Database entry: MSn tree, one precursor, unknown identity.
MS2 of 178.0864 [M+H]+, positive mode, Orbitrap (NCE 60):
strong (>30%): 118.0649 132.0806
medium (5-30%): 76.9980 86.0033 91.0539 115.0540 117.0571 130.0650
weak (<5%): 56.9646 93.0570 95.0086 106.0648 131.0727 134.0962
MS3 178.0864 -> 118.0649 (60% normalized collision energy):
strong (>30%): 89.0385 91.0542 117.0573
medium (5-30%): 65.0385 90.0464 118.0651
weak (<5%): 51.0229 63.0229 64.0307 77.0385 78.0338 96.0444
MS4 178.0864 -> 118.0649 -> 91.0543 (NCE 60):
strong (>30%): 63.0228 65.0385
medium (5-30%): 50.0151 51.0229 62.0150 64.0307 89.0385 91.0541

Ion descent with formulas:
C10H12NO2+ -(C2H4O2)-> C8H8N+ -(CHN)-> C7H7+
Anyone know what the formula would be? C10H11NO2
Structure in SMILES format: Cc1ccncc1C1CC1C(=O)O
